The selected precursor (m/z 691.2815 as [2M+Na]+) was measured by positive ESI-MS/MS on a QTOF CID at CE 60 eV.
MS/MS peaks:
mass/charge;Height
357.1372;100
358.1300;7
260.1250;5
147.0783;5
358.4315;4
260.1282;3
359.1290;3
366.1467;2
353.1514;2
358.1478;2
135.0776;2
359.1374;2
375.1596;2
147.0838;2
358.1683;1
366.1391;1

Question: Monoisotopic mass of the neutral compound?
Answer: 334.1463
Question: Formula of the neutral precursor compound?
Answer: C16H22N4O2S
Question: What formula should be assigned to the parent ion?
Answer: C32H44N8NaO4S2+
Question: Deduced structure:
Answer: CCN(CC)C(=O)c1sc(-c2c(C)c(C)nn(C)c2=O)nc1C
